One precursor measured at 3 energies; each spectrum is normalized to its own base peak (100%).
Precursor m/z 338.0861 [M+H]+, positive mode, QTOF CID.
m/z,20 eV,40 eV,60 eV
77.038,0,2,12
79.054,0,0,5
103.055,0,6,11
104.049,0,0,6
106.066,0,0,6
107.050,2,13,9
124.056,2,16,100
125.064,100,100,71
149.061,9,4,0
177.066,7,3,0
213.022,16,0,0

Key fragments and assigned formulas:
213.022 C9H9O4S+; 124.056 C7H7FN+; 77.038 C6H5+
Which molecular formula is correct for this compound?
C16H16FNO4S
What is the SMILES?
c1cc(C)cc(NS(=O)(=O)c2ccc(CCC(=O)O)cc2)c1F
